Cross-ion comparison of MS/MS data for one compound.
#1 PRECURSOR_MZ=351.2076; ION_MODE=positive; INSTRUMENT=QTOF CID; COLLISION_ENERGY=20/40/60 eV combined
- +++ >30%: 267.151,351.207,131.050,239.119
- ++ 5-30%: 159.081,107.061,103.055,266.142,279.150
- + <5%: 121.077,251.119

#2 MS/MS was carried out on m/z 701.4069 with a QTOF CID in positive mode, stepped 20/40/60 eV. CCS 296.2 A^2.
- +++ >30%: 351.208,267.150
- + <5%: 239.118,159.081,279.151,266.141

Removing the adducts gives 350.2003 from 351.2076 as [M+H]+; 350.1998 from 701.4069 as [2M+H]+.
FORMULA	C22H26N2O2
FRAGMENTS	from the [2M+H]+ precursor, 351.208 C22H27N2O2+, 267.150 C17H19N2O+, 239.118 C15H15N2O+, 159.081 C11H11O+
NAME	4-cyclobutyl-N-{4-[(oxan-4-yl)amino]phenyl}benzamide
SMILES	O=C(Nc1ccc(NC2CCOCC2)cc1)c1ccc(C2CCC2)cc1
